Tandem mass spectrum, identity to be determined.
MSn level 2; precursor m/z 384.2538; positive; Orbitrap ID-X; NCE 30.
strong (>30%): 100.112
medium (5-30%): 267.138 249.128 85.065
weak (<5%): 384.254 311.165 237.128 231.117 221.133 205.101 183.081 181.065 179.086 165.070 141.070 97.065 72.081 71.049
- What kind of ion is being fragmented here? [M+H]+
- What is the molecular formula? C24H33NO3
- Structure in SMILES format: CCN(CC)CCOC(=O)C(Cc1cccc2ccccc12)CC1CCCO1
